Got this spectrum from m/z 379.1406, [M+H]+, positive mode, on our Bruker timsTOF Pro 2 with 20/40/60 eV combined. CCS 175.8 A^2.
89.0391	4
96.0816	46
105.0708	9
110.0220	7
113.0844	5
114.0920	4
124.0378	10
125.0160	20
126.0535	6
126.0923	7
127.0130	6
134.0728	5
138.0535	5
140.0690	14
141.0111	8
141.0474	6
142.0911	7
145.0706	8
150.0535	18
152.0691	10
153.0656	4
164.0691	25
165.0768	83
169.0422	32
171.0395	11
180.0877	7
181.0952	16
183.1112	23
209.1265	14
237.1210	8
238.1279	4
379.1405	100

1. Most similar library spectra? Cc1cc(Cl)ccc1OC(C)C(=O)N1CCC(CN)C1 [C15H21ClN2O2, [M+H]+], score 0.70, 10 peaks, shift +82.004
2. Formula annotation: C17H22ClF3N2O2
3. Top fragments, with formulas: 183.1112 C7H14F3N2+; 164.0691 C7H9F3N+; 96.0816 C6H10N+
4. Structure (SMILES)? C1CN(CC(F)(F)F)CCCN1C(=O)C(C)Oc1ccc(Cl)cc1C
